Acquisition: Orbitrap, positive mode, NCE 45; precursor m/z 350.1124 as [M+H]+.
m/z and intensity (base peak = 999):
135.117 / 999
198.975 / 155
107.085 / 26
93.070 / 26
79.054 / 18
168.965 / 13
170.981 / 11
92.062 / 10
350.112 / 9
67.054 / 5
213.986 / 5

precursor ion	C18H25BrNO+
fragments	198.975 C8H8BrO+, 135.117 C10H15+
formula	C18H24BrNO
rdbe	7
smiles	COc1ccc(Br)cc1CNC12CC3CC(CC(C3)C1)C2
name	ABMA
